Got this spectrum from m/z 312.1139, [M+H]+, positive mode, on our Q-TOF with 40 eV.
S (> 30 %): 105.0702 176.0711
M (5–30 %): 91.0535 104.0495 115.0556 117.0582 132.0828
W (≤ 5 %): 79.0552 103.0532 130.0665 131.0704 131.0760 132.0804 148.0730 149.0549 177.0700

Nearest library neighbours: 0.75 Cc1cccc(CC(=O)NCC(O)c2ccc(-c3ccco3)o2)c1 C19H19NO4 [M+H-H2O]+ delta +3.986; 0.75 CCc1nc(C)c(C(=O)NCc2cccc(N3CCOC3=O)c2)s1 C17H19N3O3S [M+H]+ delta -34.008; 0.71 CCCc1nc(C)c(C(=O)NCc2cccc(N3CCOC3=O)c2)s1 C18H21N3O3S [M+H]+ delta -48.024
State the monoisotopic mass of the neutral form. 311.1070
What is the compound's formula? C17H14FN3O2
What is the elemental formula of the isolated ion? C17H15FN3O2+
Annotated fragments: 176.0711 C10H10NO2+; 132.0804 C9H10N+; 104.0495 C7H6N+; 91.0535 C7H7+
Which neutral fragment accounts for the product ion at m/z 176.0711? C7H5FN2
Double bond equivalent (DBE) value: 12
Groups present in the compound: aniline nitrogen, nitrile, carbamate, benzene ring, aryl fluoride
Assigned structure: C1COC(=O)N1c1cccc(CNc2cccc(F)c2C#N)c1
Record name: 2-fluoro-6-({[3-(2-oxo-1,3-oxazolidin-3-yl)phenyl]methyl}amino)benzonitrile
